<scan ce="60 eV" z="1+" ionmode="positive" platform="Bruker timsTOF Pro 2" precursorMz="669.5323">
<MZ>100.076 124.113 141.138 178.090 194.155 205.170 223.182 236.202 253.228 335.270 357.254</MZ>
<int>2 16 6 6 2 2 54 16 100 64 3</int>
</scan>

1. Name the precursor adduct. [2M+H]+
2. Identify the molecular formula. C20H34N2O2
3. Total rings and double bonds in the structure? 5
4. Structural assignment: CC(C)(C)CCC(=O)N1CC2CCC(NC(=O)C3CCC3)CC2C1
